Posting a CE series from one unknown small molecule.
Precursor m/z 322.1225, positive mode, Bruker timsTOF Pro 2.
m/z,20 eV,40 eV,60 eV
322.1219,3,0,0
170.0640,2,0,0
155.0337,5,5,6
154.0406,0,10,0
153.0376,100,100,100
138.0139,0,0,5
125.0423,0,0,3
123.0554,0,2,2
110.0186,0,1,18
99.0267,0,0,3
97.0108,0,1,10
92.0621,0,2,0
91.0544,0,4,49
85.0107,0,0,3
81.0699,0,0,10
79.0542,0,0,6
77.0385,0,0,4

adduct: [M+H]+
fragments: 153.0376 C8H9OS+, 110.0186 C6H6S+
formula: C15H19N3O3S
smiles: CCc1cc(C(=O)NC2(c3ncon3)CCOCC2)sc1C
